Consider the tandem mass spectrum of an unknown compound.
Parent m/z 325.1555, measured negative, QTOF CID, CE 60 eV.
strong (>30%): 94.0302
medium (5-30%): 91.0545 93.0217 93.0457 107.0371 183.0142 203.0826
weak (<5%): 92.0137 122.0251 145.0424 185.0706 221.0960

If [M-H]- is correct, the neutral compound is 325.1555 + 1.0073 = 326.1628 Da.
Of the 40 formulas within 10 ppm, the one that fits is C19H22N2O3 (-0.8 ppm, RDBE 10).
Annotated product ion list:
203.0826 C11H11N2O2-, loss of C8H10O
185.0706 C11H9N2O-, loss of C8H12O2
122.0251 C6H4NO2-, loss of C13H17NO
107.0371 C6H5NO-, loss of C13H16NO2
94.0302 C5H4NO-, loss of C14H17NO2
93.0457 C5H5N2-, loss of C14H16O3
93.0217 C5H3NO-, loss of C14H18NO2
91.0545 C7H7-, loss of C12H14N2O3
These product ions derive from O=C(c1cccnc1O)N1CCC(OCCc2ccccc2)CC1, molecular formula C19H22N2O3.
